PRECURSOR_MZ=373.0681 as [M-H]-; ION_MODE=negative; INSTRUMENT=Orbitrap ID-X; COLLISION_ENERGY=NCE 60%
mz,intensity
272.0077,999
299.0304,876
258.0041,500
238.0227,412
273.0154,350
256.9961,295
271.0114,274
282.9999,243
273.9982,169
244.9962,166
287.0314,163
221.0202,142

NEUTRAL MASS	374.0757
PRECURSOR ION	C15H13ClF3N4O2-
FRAGMENTS	299.0304 C12H7ClF3N4-, 273.0154 C10H5ClF3N4-, 258.0041 C10H4ClF3N3-
NEUTRAL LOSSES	C3H6O2 (C3H6O2 (methyl acetate or propionic acid)) to 299.0304
FORMULA	C15H14ClF3N4O2
RDBE	9
SMILES	FC(F)(F)c1nc2c(Cl)c(C)[nH]c2c(N2CCOC(CO)C2)c1C#N
